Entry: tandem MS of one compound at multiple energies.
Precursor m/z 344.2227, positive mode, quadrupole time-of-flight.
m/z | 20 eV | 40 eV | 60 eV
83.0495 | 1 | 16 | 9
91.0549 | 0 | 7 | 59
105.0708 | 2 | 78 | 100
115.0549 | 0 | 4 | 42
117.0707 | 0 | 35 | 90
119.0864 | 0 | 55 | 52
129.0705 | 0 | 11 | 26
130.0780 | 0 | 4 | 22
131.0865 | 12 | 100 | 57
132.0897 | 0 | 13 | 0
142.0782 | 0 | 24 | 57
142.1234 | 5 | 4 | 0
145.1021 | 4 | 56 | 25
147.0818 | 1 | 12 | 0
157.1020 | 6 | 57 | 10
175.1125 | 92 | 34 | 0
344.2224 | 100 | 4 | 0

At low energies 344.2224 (C21H30NO3+) dominates the spectrum; 105.0708 (C8H9+) does so at high energies.
adduct	[M+H]+
formula	C21H29NO3
smiles	Cc1ccccc1C1(C(=O)N2CCOC(C3CCC3)C2)CCOCC1
name	2-cyclobutyl-4-[4-(2-methylphenyl)oxane-4-carbonyl]morpholine
